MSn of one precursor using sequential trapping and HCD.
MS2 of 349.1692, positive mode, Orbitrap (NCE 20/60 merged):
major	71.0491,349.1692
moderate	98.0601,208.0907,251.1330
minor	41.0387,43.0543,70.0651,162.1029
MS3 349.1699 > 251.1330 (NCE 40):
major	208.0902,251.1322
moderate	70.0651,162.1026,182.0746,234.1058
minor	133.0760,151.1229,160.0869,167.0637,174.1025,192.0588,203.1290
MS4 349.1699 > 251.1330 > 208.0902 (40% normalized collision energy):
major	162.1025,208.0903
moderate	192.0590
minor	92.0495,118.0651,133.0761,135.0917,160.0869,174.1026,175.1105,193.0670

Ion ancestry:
C17H25N4O2S+ -(C5H6O2)-> C12H19N4S+ -(C2H5N)-> C10H14N3S+
Which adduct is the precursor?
[M+H]+
Give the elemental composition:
C17H24N4O2S
Resolved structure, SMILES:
CSc1nc(C2CC2)cc(N2CCN(C(=O)C3CCCO3)CC2)n1
